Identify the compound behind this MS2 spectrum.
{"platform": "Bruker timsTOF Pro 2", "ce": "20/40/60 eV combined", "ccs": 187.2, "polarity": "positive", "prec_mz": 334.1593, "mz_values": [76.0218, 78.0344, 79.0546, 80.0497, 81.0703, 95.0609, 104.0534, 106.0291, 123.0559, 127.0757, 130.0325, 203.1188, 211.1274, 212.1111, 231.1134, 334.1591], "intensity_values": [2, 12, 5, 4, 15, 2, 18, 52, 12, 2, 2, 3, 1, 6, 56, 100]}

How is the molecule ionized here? [M+H]+
Q: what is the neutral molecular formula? C17H23N3O2S
Inferred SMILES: O=C(NC1CCC(C(=O)N2CCSCC2)CC1)c1ccncc1
